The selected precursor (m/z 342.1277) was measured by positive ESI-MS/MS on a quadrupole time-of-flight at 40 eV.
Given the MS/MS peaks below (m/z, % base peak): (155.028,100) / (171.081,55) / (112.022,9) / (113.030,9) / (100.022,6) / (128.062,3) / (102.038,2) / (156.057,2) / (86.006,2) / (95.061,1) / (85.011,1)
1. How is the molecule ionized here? [M+H]+
2. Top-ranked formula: C18H19N3O2S
3. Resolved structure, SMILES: COc1ccc2cc(CNC(=O)NCc3scnc3C)ccc2c1
4. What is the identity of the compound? 1-[(6-methoxynaphthalen-2-yl)methyl]-3-[(4-methyl-1,3-thiazol-5-yl)methyl]urea
